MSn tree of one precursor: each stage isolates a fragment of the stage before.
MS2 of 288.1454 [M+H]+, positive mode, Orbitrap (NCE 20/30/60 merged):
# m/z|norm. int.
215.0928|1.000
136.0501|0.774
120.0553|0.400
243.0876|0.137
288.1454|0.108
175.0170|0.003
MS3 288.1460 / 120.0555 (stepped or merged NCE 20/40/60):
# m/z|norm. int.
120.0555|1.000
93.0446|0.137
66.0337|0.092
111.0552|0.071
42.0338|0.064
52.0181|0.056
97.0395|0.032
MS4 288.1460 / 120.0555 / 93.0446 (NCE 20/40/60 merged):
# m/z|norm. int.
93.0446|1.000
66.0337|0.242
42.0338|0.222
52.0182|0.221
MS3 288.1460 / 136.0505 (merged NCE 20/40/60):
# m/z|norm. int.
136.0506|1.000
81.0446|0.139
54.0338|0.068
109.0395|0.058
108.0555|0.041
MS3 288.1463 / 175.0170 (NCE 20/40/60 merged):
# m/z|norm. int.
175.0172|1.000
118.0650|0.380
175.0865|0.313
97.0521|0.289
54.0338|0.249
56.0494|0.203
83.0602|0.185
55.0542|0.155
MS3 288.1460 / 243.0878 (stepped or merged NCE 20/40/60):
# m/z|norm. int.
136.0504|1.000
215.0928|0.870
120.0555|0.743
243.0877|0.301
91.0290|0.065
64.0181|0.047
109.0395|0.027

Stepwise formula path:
C14H18N5O2+, minus C8H12N2O2 gives C6H6N3+, minus CHN gives C5H5N2+
C14H18N5O2+, minus C2H7N gives C12H11N4O2+
1. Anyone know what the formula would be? C14H17N5O2
2. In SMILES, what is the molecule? CN(C)C(=O)C1CCCN1C(=O)c1nccn2ccnc12
